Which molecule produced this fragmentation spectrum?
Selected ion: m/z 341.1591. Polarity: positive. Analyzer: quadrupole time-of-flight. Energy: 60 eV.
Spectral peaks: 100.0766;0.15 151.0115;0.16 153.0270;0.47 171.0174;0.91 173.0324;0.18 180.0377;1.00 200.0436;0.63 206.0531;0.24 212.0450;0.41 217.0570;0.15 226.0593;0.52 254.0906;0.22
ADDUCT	[M+H]+
FORMULA	C16H19F3N4O
SMILES	N#Cc1ccc(C(F)(F)F)nc1N1CCCC1CN1CCOCC1
NAME	2-{2-[(morpholin-4-yl)methyl]pyrrolidin-1-yl}-6-(trifluoromethyl)pyridine-3-carbonitrile
